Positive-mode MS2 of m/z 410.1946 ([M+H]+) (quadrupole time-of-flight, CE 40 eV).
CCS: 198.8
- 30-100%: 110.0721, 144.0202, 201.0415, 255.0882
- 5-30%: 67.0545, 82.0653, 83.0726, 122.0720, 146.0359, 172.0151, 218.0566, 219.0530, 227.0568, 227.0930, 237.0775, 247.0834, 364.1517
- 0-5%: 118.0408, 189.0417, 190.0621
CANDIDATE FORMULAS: C15H32ClF3N3O2P (+0.1 ppm), C17H29F6NOS (-0.2 ppm), C19H31Cl2F2N3 (+2.5 ppm), C20H23N7O3 (+2.7 ppm), C16H27F3N5O2P (+4.6 ppm); 97 CHNOPSFCl formulas within 10 ppm
FORMULA: C20H23N7O3
PRECURSOR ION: C20H24N7O3+
FRAGMENTS: 364.1517 C18H18N7O2+; 255.0882 C13H11N4O2+; 201.0415 C9H5N4O2+; 144.0202 C7H2N3O+; 110.0721 C5H8N3+
SMILES: CCOC(=O)c1cnn2c(C(=O)N3CCC(N(C)c4cccnn4)CC3)ccnc12
NAME: ethyl 7-{4-[methyl(pyridazin-3-yl)amino]piperidine-1-carbonyl}pyrazolo[1,5-a]pyrimidine-3-carboxylate
